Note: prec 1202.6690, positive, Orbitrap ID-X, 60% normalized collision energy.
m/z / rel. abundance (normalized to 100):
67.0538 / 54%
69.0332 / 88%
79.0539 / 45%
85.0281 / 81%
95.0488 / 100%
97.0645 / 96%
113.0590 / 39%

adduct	[M+NH4]+
neutral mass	1184.6342
precursor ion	C60H100NO23+
formula	C60H96O23
rdbe	13
groups	ester; ketone; alcohol; methoxy; glycoside; steroid-type tetracycle
name	Hoodigoside G
smiles	CC=C(C)C(=O)OC1CC2C(CC=C3CC(OC4CC(OC)C(OC5CC(OC)C(OC6OC(C)C(OC7CC(OC)C(OC8OC(CO)C(O)C(O)C8O)C(C)O7)C(OC)C6O)C(C)O5)C(C)O4)CCC32C)C2(O)CCC(C(C)=O)C12C
